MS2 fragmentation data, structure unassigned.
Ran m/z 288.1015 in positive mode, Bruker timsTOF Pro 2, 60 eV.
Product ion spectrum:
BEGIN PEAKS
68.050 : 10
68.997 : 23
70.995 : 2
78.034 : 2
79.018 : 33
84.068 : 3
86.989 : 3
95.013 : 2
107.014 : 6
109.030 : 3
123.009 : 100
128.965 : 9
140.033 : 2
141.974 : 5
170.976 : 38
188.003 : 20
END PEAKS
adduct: [M+H]+
formula: C11H17N3O4S
smiles: Cc1oc(C(=O)N2CCNC(C)C2)cc1S(N)(=O)=O
name: 2-methyl-5-(3-methylpiperazine-1-carbonyl)furan-3-sulfonamide
